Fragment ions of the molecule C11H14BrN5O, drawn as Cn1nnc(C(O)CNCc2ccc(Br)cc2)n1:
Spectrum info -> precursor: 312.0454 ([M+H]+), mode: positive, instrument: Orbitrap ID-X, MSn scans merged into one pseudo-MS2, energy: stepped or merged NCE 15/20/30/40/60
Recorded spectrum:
S [over 30%]: [312.0455 / 168.9647 / 90.0463 / 89.0384]
M [5 to 30%]: [63.0228]
W [up to 5%]: [197.9912 / 86.0711 / 64.0306]
